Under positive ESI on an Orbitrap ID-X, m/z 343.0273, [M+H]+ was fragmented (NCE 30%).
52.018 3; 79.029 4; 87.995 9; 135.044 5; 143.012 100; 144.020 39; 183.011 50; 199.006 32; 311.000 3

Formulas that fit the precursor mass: C12H9Cl2FN6O (+0.4 ppm), C7H14ClF2N2O7P (+1.5 ppm), C12H11ClN4O4S (+3.1 ppm), C18H12ClO3P (-3.6 ppm), C11H11N4O5PS (+3.6 ppm); 69 CHNOPSFCl formulas within 5 ppm. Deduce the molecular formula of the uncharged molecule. C12H11ClN4O4S. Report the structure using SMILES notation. COC(=O)c1ccccc1S(=O)(=O)NNc1ccc(Cl)nn1.
